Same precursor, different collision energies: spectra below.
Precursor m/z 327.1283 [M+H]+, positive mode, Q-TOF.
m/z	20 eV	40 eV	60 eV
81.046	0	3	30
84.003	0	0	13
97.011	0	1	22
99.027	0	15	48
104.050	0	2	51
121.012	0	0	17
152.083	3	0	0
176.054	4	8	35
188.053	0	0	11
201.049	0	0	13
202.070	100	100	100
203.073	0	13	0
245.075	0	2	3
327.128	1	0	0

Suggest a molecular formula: C17H18N4OS. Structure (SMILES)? Cc1nc(-c2ccccc2)sc1C(C)NC(=O)Cn1cccn1.
